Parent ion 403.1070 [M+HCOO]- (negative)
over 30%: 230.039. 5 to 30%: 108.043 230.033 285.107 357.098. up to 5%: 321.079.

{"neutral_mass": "358.1084", "candidate_formulas": "C19H19ClN2O3 (+1.1 ppm), C10H23N4O6PS (+3.4 ppm), C15H23N2O4PS (-7.9 ppm); 104 CHNOPSFCl formulas within 10 ppm", "formula": "C19H19ClN2O3", "groups": "amide, alcohol, benzene ring, piperidine, aryl chloride", "smiles": "NC(=O)C1(O)CCN(C(=O)c2cc(-c3ccccc3)ccc2Cl)CC1", "name": "1-{4-chloro-[1,1'-biphenyl]-3-carbonyl}-4-hydroxypiperidine-4-carboxamide", "instrument": "Bruker timsTOF Pro 2", "collision_energy": "40 eV", "ccs": "193.1"}
